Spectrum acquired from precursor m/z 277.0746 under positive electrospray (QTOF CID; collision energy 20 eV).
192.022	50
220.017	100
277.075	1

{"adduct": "[M+H]+", "candidate_formulas": "C14H13ClN2O2 (+2.8 ppm), C12H9FN4O3 (+5.3 ppm), C7H15F3N4S2 (-6.2 ppm), C9H19ClFO4P (-7.3 ppm), C7H9F5N4O2 (+10.0 ppm); 44 CHNOPSFCl formulas within 10 ppm", "formula": "C14H13ClN2O2", "smiles": "O=C(COc1ccc(Cl)c2cccnc12)NC1CC1", "name": "2-[(5-chloroquinolin-8-yl)oxy]-N-cyclopropylacetamide"}
